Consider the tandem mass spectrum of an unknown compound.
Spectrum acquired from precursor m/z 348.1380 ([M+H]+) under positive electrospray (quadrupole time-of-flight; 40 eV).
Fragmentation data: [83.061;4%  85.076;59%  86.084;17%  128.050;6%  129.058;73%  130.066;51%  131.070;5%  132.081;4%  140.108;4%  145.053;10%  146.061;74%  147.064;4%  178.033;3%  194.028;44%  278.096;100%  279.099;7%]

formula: C17H21N3O3S
smiles: CCCC(=O)N1CCN(S(=O)(=O)c2cccc3cnccc23)CC1
